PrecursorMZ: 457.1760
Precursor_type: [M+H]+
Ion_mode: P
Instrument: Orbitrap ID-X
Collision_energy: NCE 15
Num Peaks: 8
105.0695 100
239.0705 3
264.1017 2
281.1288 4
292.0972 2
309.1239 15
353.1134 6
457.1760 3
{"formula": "C27H24N2O5", "smiles": "Cc1noc(-c2ccc(-c3ccc(CC(=O)O)cc3)cc2)c1NC(=O)OC(C)c1ccccc1"}
